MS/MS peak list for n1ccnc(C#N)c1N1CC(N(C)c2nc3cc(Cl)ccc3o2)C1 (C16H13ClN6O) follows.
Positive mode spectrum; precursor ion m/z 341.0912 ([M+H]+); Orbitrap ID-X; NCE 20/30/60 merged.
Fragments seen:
> [341.0907,0.27] C16H14ClN6O+
> [183.0320,0.04] C8H8ClN2O+
> [159.0664,1.00] C8H7N4+
> [150.0658,0.05]
> [133.0506,0.03] C6H5N4+
> [132.0552,0.09] C7H6N3+
> [105.0443,0.06] C6H5N2+
> [97.0392,0.05]
> [94.0396,0.02] C4H4N3+
